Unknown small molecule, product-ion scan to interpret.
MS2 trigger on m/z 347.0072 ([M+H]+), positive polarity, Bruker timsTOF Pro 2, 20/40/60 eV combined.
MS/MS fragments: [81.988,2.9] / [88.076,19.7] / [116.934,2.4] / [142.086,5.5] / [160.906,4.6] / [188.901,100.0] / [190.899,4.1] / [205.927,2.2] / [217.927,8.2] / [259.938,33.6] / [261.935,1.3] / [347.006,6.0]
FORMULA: C12H15BrN2O3S
SMILES: O=C(NCCC(=O)N1CCOCC1)c1cc(Br)cs1
